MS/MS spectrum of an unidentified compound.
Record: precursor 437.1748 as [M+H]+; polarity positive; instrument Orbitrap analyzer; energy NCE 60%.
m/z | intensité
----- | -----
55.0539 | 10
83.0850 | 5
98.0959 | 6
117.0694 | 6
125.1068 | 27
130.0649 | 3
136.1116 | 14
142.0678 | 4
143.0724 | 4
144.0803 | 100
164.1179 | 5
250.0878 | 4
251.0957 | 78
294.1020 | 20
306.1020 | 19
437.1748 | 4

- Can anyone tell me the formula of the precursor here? C22H25N6O2S+
- Formula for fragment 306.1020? C13H16N5O2S+
- Which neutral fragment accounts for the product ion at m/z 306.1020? C9H9N
- What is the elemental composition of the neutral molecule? C22H24N6O2S
- RDBE: 14
- functional_groups: amide, aniline nitrogen, benzene ring, indole, piperidine, pyrimidine
- Identify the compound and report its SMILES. CC1CCCN(c2nn3c(C(=O)NCCc4c[nH]c5ccccc45)cc(=O)nc3s2)C1
